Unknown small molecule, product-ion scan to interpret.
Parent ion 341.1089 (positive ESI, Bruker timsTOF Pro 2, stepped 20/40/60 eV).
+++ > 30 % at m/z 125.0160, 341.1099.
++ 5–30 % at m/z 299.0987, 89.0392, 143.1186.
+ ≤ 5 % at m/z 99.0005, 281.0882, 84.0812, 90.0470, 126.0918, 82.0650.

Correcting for [M+H]+, the parent compound comes out at 341.1089 - 1.0073 = 340.1016 Da.
Taking C16H21ClN2O2S from the 86 candidates at 10 ppm (+1.2 ppm error, RDBE 7).
Given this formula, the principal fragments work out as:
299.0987 C14H20ClN2OS+, loss of ketene (C2H2O)
281.0882 C14H18ClN2S+, loss of C2H4O2
143.1186 C7H15N2O+, loss of C9H7ClOS
125.0160 C7H6Cl+, loss of C9H16N2O2S; chlorobenzyl
89.0392 C7H5+, loss of C9H17ClN2O2S
Explained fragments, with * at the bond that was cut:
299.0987 *N1CCC(CNC(=O)CSCc2ccc(Cl)cc2)C1
143.1186 *NCC1CCN(C(C)=O)C1
125.0160 *Cc1ccc(Cl)cc1
89.0392 *Cc1ccc(*)cc1
The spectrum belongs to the C16H21ClN2O2S compound CC(=O)N1CCC(CNC(=O)CSCc2ccc(Cl)cc2)C1.
